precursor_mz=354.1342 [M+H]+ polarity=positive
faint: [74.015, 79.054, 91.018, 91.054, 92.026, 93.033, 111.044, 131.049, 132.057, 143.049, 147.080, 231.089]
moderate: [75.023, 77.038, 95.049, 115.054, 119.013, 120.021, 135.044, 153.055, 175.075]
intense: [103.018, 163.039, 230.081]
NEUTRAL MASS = 353.1263
CANDIDATE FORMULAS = C13H24F5NS2 (-0.3 ppm), C20H19NO5 (+1.7 ppm), C9H23F3N5O2PS (+2.0 ppm), C14H20N5O4P (+4.6 ppm); 34 CHNOPSFCl formulas within 5 ppm
FORMULA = C20H19NO5
FRAGMENTS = 230.081 C13H12NO3+; 175.075 C11H11O2+; 163.039 C9H7O3+; 135.044 C8H7O2+; 120.021 C7H4O2+; 119.013 C7H3O2+; 103.018 C7H3O+; 75.023 C6H3+
SMILES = COC(=O)c1ccc(C(=O)NCC#CCOc2ccccc2OC)cc1
INSTRUMENT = Orbitrap ID-X, MSn scans merged into one pseudo-MS2
COLLISION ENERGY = stepped or merged NCE 15/20/40/60
